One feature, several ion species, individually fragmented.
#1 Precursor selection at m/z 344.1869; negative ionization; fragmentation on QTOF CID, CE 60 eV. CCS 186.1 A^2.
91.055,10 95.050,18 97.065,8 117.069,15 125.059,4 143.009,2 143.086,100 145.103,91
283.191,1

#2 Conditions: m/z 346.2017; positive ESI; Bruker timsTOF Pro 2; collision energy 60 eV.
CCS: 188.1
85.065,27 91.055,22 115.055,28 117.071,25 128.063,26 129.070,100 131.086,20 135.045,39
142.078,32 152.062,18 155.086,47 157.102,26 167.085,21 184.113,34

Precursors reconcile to 345.1942 from 344.1869 as [M-H]-, 345.1944 from 346.2017 as [M+H]+.
Formula: C20H27NO4
Fragments: from the [M+H]+ precursor, 184.113 C13H14N+; 155.086 C12H11+; 142.078 C11H10+; 135.045 C8H7O2+; 129.070 C10H9+
Name: 2-({1-[2-(oxan-2-yl)acetyl]piperidin-4-yl}methyl)benzoic acid
Smiles: O=C(O)c1ccccc1CC1CCN(C(=O)CC2CCCCO2)CC1
